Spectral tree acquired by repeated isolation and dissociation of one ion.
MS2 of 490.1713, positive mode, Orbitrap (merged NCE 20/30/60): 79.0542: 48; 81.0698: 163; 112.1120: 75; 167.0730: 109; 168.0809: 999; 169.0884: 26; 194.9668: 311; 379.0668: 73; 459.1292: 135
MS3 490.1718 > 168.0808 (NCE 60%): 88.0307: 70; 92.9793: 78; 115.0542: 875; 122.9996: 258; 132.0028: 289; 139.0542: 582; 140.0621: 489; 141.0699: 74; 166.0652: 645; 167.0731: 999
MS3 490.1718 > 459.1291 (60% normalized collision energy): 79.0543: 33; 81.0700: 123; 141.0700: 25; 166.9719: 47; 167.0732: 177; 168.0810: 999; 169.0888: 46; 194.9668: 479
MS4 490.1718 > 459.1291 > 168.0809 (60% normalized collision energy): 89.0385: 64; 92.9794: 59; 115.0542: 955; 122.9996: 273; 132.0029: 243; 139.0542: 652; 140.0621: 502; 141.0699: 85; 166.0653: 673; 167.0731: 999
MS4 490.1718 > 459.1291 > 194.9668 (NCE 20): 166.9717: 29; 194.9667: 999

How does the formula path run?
C28H29ClN3OS+ -(C16H19ClN2OS)-> C12H10N+
C28H29ClN3OS+ -(CH5N)-> C27H24ClN2OS+ -(C15H14ClNOS)-> C12H10N+
C28H29ClN3OS+ -(CH5N)-> C27H24ClN2OS+ -(C18H20N2)-> C9H4ClOS+
ADDUCT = [M+H]+
FORMULA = C28H28ClN3OS
CLASS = Phenylpyridines
SMILES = CNC1CCC(N(Cc2cccc(-c3ccncc3)c2)C(=O)c2sc3ccccc3c2Cl)CC1
